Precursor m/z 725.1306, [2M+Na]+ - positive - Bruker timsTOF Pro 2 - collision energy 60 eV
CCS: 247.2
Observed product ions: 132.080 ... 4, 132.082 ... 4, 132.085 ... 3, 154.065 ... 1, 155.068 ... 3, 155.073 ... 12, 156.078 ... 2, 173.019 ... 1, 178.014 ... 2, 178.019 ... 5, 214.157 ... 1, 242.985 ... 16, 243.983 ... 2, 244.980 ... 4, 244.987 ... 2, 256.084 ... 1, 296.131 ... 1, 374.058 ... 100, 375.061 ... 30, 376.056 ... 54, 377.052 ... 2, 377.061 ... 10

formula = C17H18ClNO3S
smiles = COc1cc(C)c(Cl)cc1S(=O)(=O)N1CCCc2ccccc21
